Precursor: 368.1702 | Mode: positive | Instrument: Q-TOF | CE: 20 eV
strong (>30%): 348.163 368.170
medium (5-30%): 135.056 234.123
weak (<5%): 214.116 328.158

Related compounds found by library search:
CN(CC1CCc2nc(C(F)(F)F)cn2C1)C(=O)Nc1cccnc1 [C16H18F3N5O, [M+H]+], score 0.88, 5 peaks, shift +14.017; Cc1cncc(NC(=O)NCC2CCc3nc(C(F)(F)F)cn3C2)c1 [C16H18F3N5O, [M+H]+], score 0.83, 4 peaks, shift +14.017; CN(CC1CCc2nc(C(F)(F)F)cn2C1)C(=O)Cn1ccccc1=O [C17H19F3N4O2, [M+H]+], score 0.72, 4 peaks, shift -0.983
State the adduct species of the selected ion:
[M+H]+
MONOISOTOPIC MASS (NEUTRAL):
367.1620
Formula:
C17H20F3N5O
Major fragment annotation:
348.163 C17H20F2N5O+; 328.158 C17H19FN5O+; 234.123 C10H15F3N3+; 135.056 C7H7N2O+
Neutral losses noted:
FH (hydrogen fluoride) to 348.163
Please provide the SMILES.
C(C1CCc2nc(C(F)(F)F)cn2C1)N(C)C(=O)Nc1cnccc1C
